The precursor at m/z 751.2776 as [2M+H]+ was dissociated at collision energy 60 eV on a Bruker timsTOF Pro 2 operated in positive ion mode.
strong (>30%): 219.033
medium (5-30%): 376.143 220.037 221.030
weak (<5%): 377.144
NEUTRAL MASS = 375.1350
FORMULA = C19H22ClN3O3
GROUPS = carboxylic acid, amide, benzene ring, piperidine, pyrazole, aryl chloride
SMILES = Cc1nn(-c2ccc(Cl)cc2)cc1C(=O)N1CCCC(CCC(=O)O)C1
NAME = 3-{1-[1-(4-chlorophenyl)-3-methyl-1H-pyrazole-4-carbonyl]piperidin-3-yl}propanoic acid
